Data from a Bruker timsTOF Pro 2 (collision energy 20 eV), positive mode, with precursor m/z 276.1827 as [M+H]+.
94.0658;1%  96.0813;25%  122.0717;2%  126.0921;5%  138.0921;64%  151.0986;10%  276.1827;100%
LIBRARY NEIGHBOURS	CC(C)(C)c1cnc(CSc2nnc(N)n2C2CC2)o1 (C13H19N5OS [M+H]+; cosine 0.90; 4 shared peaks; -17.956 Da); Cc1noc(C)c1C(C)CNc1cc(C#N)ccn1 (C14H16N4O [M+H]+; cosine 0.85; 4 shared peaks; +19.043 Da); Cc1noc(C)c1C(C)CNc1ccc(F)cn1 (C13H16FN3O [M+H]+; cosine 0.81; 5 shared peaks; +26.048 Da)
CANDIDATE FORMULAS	C14H21N5O (+3.0 ppm), C9H21F4N5 (+7.7 ppm), C13H25NO5 (+7.8 ppm), C11H25N5OS (-9.3 ppm); 8 CHNOPSFCl formulas within 10 ppm
FORMULA	C14H21N5O
FRAGMENTS	151.0986 C7H11N4+, 138.0921 C8H12NO+, 126.0921 C7H12NO+, 96.0813 C6H10N+
SMILES	CC(C)(C)c1cnc(CNC2CCc3ncnn3C2)o1
NAME	N-[(5-tert-butyl-1,3-oxazol-2-yl)methyl]-5H,6H,7H,8H-[1,2,4]triazolo[1,5-a]pyridin-6-amine
